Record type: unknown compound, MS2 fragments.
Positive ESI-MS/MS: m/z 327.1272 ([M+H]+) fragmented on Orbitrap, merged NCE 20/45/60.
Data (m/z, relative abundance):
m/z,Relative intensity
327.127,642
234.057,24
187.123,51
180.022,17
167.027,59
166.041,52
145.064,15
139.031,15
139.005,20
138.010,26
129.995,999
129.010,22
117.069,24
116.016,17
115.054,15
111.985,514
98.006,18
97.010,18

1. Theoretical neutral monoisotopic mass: 326.1201
2. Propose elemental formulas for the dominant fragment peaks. 187.123 C12H15N2+; 167.027 C7H7N2OS+; 111.985 C4H2NOS+
3. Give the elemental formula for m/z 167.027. C7H7N2OS+
4. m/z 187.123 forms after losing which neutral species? C5H4N2OS
5. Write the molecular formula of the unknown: C17H18N4OS
6. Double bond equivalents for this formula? 11
7. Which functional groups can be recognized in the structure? amide; benzene ring; imidazole; thiazole
8. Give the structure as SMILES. c1scnc1C(=O)N1CC(n2c(C(C)C)nc3ccccc32)C1
